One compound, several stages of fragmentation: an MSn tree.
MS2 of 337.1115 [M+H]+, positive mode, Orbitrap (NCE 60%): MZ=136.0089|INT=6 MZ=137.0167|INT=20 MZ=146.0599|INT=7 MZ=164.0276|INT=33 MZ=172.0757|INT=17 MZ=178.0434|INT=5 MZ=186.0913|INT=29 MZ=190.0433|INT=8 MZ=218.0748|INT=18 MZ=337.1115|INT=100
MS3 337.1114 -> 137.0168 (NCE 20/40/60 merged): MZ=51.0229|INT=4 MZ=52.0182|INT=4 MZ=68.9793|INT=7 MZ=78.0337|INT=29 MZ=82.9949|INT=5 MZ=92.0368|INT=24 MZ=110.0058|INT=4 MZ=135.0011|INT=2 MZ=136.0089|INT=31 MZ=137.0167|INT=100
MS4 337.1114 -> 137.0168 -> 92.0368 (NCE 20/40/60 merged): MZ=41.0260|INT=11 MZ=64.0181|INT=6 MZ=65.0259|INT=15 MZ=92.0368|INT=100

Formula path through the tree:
C18H17N4OS+ -(C12H12N2O)-> C6H5N2S+ -(CHS)-> C5H4N2+
Formula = C18H16N4OS
Smiles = c1ccc2oc(C3CCCN(c4nc5cnccc5s4)C3)nc2c1
